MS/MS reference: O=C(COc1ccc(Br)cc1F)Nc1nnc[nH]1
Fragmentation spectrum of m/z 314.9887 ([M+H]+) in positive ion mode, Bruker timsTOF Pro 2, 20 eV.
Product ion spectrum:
- less abundant, 5–30 %: 84.043 85.051 [C2H5N4+] 97.051 [C3H5N4+] 202.950 [C7H5BrFO+] 286.993 [C9H9BrFN4O+] 296.978 [C10H7BrFN4O+]
- abundant, > 30 %: 125.046 [C4H5N4O+] 126.054 314.989 [C10H9BrFN4O2+]
CCS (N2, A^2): 165.5
